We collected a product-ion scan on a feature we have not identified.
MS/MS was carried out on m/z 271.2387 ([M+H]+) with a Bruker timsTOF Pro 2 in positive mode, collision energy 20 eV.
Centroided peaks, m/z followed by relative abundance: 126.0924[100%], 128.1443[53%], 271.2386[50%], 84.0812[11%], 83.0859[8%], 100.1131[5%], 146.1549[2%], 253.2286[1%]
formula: C15H30N2O2
smiles: CC(C)CC(CCO)CNC(=O)N1CCCC1(C)C
name: N-[4-hydroxy-2-(2-methylpropyl)butyl]-2,2-dimethylpyrrolidine-1-carboxamide
